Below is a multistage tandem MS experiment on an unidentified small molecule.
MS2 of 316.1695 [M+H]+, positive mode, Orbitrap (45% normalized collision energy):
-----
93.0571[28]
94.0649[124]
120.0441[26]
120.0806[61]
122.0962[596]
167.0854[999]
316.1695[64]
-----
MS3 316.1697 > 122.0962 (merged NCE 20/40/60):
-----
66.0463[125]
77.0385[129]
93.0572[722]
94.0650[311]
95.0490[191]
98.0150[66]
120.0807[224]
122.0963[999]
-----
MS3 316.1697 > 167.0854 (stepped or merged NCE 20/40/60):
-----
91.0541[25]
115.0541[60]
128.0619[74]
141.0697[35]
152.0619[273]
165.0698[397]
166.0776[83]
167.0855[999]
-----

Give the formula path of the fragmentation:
C22H22NO+ -(C14H10O)-> C8H12N+
C22H22NO+ -(C9H11NO)-> C13H11+
Based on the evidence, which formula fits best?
C22H21NO
Library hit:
2-[1,1'-biphenyl]-4-yl-N-ethyl-N-phenylacetamide
Proposed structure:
CCN(C(=O)Cc1ccc(-c2ccccc2)cc1)c1ccccc1
